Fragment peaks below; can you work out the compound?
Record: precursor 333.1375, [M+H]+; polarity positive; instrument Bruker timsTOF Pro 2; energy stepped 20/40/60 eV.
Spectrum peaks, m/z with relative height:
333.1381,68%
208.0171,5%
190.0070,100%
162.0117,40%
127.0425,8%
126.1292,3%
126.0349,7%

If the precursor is [M+H]+, then M = 333.1375 - 1.0073 = 332.1302 Da.
65 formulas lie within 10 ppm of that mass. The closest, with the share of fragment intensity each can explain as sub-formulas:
C18H21ClN2O2 +3.2 ppm, 100%
C17H21N2O3P +3.7 ppm, 100%
C16H17FN4O3 +5.3 ppm, 100%
Coverage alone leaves C18H21ClN2O2 and C17H21N2O3P tied. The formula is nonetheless C18H21ClN2O2 (+3.2 ppm, RDBE 9).
Major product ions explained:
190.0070 C10H5ClNO+, loss of C8H17NO
162.0117 C9H5ClN+, loss of C9H17NO2
127.0425 C9H5N+, loss of C9H17ClNO2
126.1292 C8H16N+, loss of C10H6ClNO2
126.0349 C9H4N+, loss of C9H18ClNO2
These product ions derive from CC(C)C1(CO)CCN(C(=O)c2ccc(Cl)c3cccnc23)C1, molecular formula C18H21ClN2O2.
FYI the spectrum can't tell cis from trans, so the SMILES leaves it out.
